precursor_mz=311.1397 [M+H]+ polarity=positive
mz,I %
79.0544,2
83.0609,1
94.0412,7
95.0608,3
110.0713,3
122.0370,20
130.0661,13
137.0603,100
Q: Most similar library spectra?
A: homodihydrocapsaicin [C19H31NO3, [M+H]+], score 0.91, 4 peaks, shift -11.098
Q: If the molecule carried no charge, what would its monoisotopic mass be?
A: 310.1317
Q: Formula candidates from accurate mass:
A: C10H20ClFN6O2 (+1.3 ppm), C18H18N2O3 (+2.2 ppm), C17H23ClO3 (-3.7 ppm), C9H23N6O2PS (-5.3 ppm); 39 CHNOPSFCl formulas within 10 ppm
Q: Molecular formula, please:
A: C18H18N2O3
Q: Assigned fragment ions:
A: 137.0603 C8H9O2+; 130.0661 C9H8N+; 122.0370 C7H6O2+
Q: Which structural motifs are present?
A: amide, phenol, methoxy, benzene ring, indole
Q: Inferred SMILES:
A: COc1cc(CNC(=O)Cn2ccc3ccccc32)ccc1O
Q: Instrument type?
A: Bruker timsTOF Pro 2
Q: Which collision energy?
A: 40 eV
Q: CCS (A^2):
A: 176.3
